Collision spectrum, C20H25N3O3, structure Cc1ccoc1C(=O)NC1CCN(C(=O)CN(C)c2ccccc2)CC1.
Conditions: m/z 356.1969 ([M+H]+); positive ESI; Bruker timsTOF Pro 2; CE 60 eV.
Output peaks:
strong (>30%): 120.0810
medium (5-30%): 77.0387 103.0543 104.0498 105.0574 118.0652
weak (<5%): 79.0548 91.0546 92.0494 93.0695 119.0726
CCS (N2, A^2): 189.7
